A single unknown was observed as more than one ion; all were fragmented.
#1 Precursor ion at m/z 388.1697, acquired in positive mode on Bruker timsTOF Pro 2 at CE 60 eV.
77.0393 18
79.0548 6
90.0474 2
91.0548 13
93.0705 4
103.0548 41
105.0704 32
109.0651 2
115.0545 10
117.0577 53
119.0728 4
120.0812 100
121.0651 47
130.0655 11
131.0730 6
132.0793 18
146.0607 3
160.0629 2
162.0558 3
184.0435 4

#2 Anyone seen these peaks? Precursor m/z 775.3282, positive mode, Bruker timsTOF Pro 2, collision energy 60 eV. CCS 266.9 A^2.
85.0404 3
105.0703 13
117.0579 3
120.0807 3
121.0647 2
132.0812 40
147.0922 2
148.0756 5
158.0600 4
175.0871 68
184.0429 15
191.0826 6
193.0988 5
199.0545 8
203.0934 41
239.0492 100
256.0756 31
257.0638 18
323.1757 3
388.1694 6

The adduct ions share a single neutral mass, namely 387.1624 from 388.1697 as [M+H]+; 387.1605 from 775.3282 as [2M+H]+.
{"formula": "C20H25N3O3S", "fragments": "from the [2M+H]+ precursor, 184.0429 C8H10NO2S+; 175.0871 C10H11N2O+; 148.0756 C9H10NO+; 132.0812 C9H10N+; 105.0703 C8H9+", "smiles": "Cc1cc(S(N)(=O)=O)ccc1CNC(=O)N1CC(C)(C)C1c1ccccc1"}
